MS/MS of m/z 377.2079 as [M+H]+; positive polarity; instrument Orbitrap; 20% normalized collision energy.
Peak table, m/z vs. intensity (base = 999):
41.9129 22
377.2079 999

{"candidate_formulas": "C21H32N2S2 (-0.2 ppm), C19H34FO2PS (+1.3 ppm), C21H24N6O (-1.4 ppm); 31 CHNOPSFCl formulas within 5 ppm", "formula": "C21H24N6O"}
